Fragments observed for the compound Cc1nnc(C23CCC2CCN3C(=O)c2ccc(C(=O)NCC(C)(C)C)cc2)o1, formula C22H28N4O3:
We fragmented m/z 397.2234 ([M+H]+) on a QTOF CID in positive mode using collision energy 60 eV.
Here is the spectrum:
218.1188,100.0 C13H16NO2+;104.0265,43.9;105.0582,39.4 C7H7N+;103.0187,29.5 C7H3O+;134.0609,27.8 C8H8NO+;
106.0656,17.8 C7H8N+;105.0338,16.2 C7H5O+;133.0533,13.2;175.1003,11.7;162.0562,8.0 C9H8NO2+;
132.0217,7.0;148.0404,5.1 C8H6NO2+
CCS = 202.4
